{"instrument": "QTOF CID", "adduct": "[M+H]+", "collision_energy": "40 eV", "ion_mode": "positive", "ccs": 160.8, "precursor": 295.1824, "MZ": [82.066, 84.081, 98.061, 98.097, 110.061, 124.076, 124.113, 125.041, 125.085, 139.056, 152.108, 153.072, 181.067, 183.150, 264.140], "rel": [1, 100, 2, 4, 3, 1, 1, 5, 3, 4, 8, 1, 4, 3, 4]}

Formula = C16H23FN2O2
Fragments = 264.140 C15H19FNO2+, 181.067 C10H10FO2+, 139.056 C8H8FO+, 125.041 C7H6FO+, 84.081 C5H10N+
Neutral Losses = CH5N (methylamine) to 264.140
Diagnostic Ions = 84.081 = tetrahydropyridinium (piperidine type)
Smiles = CNC1CCCN(C(=O)CCCOc2ccccc2F)C1
